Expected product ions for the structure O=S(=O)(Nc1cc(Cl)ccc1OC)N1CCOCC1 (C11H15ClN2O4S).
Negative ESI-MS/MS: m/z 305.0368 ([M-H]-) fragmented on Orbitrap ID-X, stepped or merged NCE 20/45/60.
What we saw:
productMz:63.9618, i:5
productMz:79.9567, i:3
productMz:94.9802, i:9
productMz:96.9595, i:2
productMz:126.0108, i:7
productMz:140.9979, i:100
productMz:148.0092, i:5
productMz:154.0057, i:7
productMz:163.0327, i:5
productMz:290.0126, i:4
productMz:305.0367, i:87
